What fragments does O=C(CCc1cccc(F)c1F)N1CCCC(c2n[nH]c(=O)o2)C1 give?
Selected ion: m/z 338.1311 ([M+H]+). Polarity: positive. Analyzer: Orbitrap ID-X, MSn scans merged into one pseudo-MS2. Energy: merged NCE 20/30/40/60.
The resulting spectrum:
> 30 %: [141.0510 [C8H7F2+]; 170.0924 [C7H12N3O2+]]
5–30 %: [55.0542 [C4H7+]; 75.0229 [C6H3+]; 84.0807 [C5H10N+]; 126.1025 [C6H12N3+]; 141.0657 [C6H9N2O2+]; 338.1308 [C16H18F2N3O3+]]
